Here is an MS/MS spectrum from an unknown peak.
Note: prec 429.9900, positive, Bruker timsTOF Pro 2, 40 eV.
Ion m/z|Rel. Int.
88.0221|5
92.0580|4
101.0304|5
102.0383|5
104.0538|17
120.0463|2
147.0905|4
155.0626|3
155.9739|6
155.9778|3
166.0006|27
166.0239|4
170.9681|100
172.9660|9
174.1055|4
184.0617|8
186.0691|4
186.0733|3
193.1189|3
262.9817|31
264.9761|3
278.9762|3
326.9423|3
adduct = [M+H]+
formula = C15H16BrN3O3S2
smiles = c1cc(Br)ccc1NC(=O)c1cc(S(=O)(=O)N2CCSCC2)c[nH]1
